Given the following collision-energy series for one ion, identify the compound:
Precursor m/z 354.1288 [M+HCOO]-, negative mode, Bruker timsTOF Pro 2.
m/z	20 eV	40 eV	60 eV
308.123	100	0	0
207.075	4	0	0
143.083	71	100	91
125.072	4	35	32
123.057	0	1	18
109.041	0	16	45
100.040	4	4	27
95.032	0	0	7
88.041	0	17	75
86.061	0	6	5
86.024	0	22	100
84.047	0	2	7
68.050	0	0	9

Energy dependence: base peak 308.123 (C12H17F3N3O3-) at low CE -> 86.024 (C3H4NO2-) at high CE.
{"fragments": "308.123 C12H17F3N3O3-; 143.083 C6H11N2O2-; 125.072 C6H9N2O-; 123.057 C6H7N2O-; 109.041 C5H5N2O-; 100.040 C4H6NO2-; 88.041 C3H6NO2-; 86.024 C3H4NO2-", "formula": "C12H18F3N3O3", "smiles": "CNC(=O)C1CN(C(=O)NCC2(C(F)(F)F)CC2)CCO1"}
